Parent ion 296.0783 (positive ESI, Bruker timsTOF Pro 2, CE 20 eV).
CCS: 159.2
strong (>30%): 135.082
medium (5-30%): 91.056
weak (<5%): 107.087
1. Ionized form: [M+H]+
2. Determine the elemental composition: C14H17NO2S2
3. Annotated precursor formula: C14H18NO2S2+
4. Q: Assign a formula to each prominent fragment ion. 135.082 C9H11O+, 107.087 C8H11+, 91.056 C7H7+
5. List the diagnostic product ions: 91.056 = benzyl/tropylium
6. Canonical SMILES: C(C)Oc1ccccc1CS(=O)Cc1csc(C)n1
7. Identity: 4-{[(2-ethoxyphenyl)methanesulfinyl]methyl}-2-methyl-1,3-thiazole
